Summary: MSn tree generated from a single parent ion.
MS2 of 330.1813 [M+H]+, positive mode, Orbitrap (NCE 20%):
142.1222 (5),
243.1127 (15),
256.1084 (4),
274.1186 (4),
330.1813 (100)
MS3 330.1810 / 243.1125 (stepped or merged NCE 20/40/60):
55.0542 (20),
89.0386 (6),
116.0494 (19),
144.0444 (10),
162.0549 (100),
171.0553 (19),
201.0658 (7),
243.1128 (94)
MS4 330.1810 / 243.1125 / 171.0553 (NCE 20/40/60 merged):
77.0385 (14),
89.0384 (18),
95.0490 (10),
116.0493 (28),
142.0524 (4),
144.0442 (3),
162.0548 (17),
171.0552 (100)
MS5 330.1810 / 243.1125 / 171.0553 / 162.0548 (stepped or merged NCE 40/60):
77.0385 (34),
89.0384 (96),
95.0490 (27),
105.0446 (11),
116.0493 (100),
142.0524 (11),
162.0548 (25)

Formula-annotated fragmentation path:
C18H24N3O3+, minus C4H9NO gives C14H15N2O2+, minus C4H8O gives C10H7N2O+
Provide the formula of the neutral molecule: C18H23N3O3. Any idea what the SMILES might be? O=C(NCCCCN1CCOCC1)c1cc(=O)c2ccccc2[nH]1.
